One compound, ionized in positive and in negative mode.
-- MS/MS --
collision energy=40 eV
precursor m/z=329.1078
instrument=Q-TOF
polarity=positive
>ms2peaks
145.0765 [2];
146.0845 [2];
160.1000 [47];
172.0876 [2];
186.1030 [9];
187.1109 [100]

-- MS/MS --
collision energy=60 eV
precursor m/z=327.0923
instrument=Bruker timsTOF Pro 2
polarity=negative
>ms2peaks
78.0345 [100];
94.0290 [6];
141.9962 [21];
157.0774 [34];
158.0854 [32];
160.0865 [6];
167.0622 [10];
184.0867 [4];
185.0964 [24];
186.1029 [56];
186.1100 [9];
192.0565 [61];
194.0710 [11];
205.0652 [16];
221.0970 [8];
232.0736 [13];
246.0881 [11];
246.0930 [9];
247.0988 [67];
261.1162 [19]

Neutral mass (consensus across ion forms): 328.1005 from 329.1078 as [M+H]+, 328.0996 from 327.0923 as [M-H]-
formula	C16H16N4O2S
fragments	from the [M+H]+ precursor, 186.1030 C11H12N3+
smiles	c1ccc(S(=O)(=O)Nc2cccc(-c3nc(C)c(C)[nH]3)c2)cn1
